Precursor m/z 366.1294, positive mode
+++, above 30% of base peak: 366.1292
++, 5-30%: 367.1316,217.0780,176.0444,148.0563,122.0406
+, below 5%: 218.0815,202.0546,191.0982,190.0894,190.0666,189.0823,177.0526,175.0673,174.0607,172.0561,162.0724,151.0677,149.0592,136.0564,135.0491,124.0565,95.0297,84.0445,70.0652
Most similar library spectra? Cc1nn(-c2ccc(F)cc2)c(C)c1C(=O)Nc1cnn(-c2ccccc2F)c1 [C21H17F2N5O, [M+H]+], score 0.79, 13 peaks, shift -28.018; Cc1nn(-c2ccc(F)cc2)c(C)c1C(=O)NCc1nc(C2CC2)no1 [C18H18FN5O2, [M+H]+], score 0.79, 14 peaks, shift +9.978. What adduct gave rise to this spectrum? [M+H]+. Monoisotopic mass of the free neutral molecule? 365.1209. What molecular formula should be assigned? C17H20FN3O3S. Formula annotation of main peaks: 217.0780 C12H10FN2O+, 189.0823 C11H10FN2+. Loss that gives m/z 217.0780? C5H11NO2S. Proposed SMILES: Cc1nn(-c2ccc(F)cc2)c(C)c1C(=O)N1CCS(=O)(=O)C(C)C1. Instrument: Bruker timsTOF Pro 2. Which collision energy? 20/40/60 eV combined. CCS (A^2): 187.0.
